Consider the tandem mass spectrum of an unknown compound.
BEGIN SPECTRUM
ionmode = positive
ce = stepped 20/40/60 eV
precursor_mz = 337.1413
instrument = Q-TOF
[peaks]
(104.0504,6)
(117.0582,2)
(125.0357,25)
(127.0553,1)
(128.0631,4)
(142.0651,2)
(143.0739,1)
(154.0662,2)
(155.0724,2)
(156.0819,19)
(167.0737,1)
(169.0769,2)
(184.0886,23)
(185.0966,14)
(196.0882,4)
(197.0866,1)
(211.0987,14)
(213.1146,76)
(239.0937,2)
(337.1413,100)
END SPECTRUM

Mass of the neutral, [M+H]+ basis: 337.1413 - 1.0073 = 336.1340 Da
At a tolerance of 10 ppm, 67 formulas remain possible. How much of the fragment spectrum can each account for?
C9H18ClFN10O +0.8 ppm, 97%
C17H16N6O2 +1.6 ppm, 98%
C14H17FN6O3 -1.8 ppm, 97%
C15H21N4O3P -3.3 ppm, 97%
Equal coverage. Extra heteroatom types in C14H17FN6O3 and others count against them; C17H16N6O2 stands (+1.6 ppm, RDBE 13).
What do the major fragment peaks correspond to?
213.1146 C12H13N4+, loss of C5H4N2O2
211.0987 C12H11N4+, loss of C5H6N2O2
184.0886 C11H10N3+, loss of C6H7N3O2
125.0357 C5H5N2O2+, loss of C12H12N4
104.0504 C7H6N+, loss of C10H11N5O2
Here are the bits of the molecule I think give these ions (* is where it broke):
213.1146 *N1CCc2nnc(-c3ccncc3)cc2C1
211.0987 *N1CCc2nnc(-c3ccncc3)cc2C1
125.0357 *C(=O)c1cn(C)c(=O)[nH]1
On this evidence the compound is 1-methyl-4-[3-(pyridin-4-yl)-5H,6H,7H,8H-pyrido[4,3-c]pyridazine-6-carbonyl]-2,3-dihydro-1H-imidazol-2-one (C17H16N6O2), SMILES Cn1cc(C(=O)N2CCc3nnc(-c4ccncc4)cc3C2)[nH]c1=O.
Exact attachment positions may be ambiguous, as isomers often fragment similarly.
